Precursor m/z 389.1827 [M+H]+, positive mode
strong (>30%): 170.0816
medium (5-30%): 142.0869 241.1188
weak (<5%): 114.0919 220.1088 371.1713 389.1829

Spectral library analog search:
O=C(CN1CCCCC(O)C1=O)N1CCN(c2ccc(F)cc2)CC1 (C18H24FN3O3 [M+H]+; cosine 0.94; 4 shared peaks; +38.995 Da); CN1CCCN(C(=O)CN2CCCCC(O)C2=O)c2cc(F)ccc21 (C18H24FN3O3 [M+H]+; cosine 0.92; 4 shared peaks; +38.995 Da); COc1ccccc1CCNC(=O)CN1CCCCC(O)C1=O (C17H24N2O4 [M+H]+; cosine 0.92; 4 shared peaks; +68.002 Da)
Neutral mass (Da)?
388.1747
Which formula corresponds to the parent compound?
C19H24N4O5
Molecular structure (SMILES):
COc1ccccc1-c1noc(C(C)NC(=O)CN2CCCCC(O)C2=O)n1
Which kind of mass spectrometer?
Bruker timsTOF Pro 2
CE:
20 eV
Collision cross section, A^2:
182.9
